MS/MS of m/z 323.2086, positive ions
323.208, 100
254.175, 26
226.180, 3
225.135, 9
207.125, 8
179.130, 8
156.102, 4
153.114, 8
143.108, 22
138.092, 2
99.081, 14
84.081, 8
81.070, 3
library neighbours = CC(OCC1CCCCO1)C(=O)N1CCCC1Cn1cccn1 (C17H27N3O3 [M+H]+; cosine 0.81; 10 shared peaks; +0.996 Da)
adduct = [M+H]+
neutral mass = 322.2005
formula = C16H26N4O3
fragments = 254.175 C14H24NO3+, 225.135 C10H17N4O2+, 207.125 C10H15N4O+, 179.130 C9H15N4+, 153.114 C7H13N4+, 143.108 C8H15O2+, 99.081 C6H11O+, 84.081 C5H10N+
diagnostic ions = 84.081 = tetrahydropyridinium (piperidine type)
groups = amide; piperidine
smiles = CC(OCC1CCCCO1)C(=O)N1CCCC(n2cncn2)C1
name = 2-[(oxan-2-yl)methoxy]-1-[3-(1H-1,2,4-triazol-1-yl)piperidin-1-yl]propan-1-one
instrument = Bruker timsTOF Pro 2
collision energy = 20 eV
ccs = 172.8
